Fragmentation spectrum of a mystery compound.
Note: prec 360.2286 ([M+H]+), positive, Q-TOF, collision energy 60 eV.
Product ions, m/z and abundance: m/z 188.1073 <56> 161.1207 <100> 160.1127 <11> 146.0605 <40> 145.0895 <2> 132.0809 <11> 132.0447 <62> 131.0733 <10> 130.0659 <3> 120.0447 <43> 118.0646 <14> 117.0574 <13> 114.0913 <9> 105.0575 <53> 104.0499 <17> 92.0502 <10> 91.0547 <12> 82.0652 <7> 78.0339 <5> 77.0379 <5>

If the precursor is [M+H]+, then M = 360.2286 - 1.0073 = 359.2213 Da.
Of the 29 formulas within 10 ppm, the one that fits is C20H29N3O3 (+1.2 ppm, RDBE 8).
My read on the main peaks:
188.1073 C12H14NO+, loss of C8H16N2O2
161.1207 C11H15N+, loss of C9H15N2O3
132.0447 C8H6NO+, loss of C12H24N2O2
120.0447 C7H6NO+, loss of C13H24N2O2
105.0575 C7H7N+, loss of C13H23N2O3
Explained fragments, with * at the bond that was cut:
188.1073 *C(=O)c1ccc(N2CCCCC2)cc1
161.1207 *c1ccc(N2CCCCC2)cc1
Top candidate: 2-(methoxymethyl)-N-methyl-1-[4-(piperidin-1-yl)benzoyl]pyrrolidine-2-carboxamide, C20H29N3O3, SMILES C1CCC(COC)(C(=O)NC)N1C(=O)c1ccc(N2CCCCC2)cc1
